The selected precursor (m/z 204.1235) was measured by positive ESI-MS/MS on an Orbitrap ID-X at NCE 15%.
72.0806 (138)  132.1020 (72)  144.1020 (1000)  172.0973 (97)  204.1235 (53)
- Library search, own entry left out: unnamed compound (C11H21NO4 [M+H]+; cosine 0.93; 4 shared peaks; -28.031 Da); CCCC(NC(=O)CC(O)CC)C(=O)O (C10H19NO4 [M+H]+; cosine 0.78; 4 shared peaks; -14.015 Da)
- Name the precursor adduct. [M+H]+
- From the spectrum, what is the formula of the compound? C9H17NO4
- Are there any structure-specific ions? 72.0806 = valine immonium
- Which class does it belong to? Carboxylic acids and derivatives / Amino acids, peptides, and analogues
- Give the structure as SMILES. COC(=O)C(NC(=O)C(C)O)C(C)C
